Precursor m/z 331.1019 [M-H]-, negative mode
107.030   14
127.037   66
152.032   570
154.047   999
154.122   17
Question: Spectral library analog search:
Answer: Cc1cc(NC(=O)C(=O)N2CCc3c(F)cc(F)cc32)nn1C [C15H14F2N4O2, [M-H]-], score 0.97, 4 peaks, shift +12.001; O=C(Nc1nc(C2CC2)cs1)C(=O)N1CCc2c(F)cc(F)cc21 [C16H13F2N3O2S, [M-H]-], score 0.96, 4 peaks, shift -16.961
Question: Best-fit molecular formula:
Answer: C16H14F2N4O2
Question: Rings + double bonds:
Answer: 11
Question: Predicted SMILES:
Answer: CCc1ncc(NC(=O)C(=O)N2CCc3c(F)cc(F)cc32)cn1
Question: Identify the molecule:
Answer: 2-(4,6-difluoro-2,3-dihydro-1H-indol-1-yl)-N-(2-ethylpyrimidin-5-yl)-2-oxoacetamide
Question: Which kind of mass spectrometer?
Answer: Bruker timsTOF Pro 2
Question: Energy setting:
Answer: 40 eV
Question: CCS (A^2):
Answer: 178.7
